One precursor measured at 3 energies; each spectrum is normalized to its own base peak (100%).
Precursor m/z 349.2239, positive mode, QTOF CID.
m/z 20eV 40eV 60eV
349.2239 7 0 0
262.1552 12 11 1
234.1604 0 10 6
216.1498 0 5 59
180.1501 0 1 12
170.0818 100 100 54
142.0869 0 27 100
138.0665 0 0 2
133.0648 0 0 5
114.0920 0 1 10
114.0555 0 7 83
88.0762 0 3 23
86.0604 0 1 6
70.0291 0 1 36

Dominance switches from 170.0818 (C8H12NO3+) to 142.0869 (C7H12NO2+) across the collision energy range.
{"adduct": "[M+H]+", "formula": "C18H28N4O3", "smiles": "O=C(CCC(=O)N1CCOCC1)Nc1cc(CC2CCCCC2)n[nH]1", "name": "N-[3-(cyclohexylmethyl)-1H-pyrazol-5-yl]-4-(morpholin-4-yl)-4-oxobutanamide"}
